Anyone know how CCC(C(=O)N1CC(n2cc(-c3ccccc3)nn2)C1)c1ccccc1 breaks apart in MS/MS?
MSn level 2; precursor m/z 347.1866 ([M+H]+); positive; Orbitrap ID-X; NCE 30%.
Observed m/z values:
mz,intensity,formula
56.0495,999,C3H6N+
119.0855,741,C9H11+
145.1011,439,
146.0712,251,C8H8N3+
91.0542,177,C7H7+
201.1134,170,C11H13N4+
347.1862,104,C21H23N4O+
172.1122,36,C12H14N+
